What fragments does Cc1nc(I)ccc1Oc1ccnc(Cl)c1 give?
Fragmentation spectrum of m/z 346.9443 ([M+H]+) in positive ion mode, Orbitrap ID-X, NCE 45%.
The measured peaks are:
HIGH (over 30%) | 128.997; 219.032; 346.944
MID (5 to 30%) | 91.041; 101.002; 130.005; 180.021; 185.071; 205.016; 220.040
LOW (up to 5%) | 183.055; 235.957
